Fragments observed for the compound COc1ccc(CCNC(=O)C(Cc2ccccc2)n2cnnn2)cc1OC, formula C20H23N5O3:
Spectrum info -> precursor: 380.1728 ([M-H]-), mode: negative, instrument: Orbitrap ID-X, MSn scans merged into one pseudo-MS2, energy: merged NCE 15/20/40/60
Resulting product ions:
Mz: [188.0817, 97.0277, 69.0199, 96.0198, 41.0141]
int: [999, 714, 333, 144, 75]
